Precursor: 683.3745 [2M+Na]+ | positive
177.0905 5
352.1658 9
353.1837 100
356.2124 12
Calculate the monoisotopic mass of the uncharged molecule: 330.1943. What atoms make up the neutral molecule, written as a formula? C19H26N2O3. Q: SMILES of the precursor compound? CC(C)CC1C(=O)NCCN1C(=O)c1cccc(C2CCOC2)c1. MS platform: Bruker timsTOF Pro 2. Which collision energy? 40 eV. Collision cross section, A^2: 256.8.
